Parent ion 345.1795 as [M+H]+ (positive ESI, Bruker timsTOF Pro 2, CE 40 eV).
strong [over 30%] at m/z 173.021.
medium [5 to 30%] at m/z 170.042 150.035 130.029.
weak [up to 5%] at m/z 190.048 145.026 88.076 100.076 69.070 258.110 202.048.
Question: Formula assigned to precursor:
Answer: C17H24F3N2O2+
Question: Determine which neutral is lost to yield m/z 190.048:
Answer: C9H17NO
Question: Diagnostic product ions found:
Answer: 100.076 = methylene-morpholinium
Question: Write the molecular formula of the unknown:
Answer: C17H23F3N2O2
Question: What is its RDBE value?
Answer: 6
Question: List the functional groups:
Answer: amide; tertiary amine; benzene ring; morpholine; trifluoromethyl
Question: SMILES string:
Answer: CC(C)C(CNC(=O)c1ccccc1C(F)(F)F)N1CCOCC1
Question: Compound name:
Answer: N-[3-methyl-2-(morpholin-4-yl)butyl]-2-(trifluoromethyl)benzamide
